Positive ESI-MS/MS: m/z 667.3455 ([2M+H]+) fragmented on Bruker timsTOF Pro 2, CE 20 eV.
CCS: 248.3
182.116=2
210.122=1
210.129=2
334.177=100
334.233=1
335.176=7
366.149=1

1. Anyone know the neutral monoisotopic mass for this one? 333.1689
2. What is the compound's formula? C17H23N3O4
3. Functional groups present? alcohol; benzene ring
4. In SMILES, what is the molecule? CC(Oc1ccc(CO)cc1)c1cn(CC2(O)CCCOC2)nn1
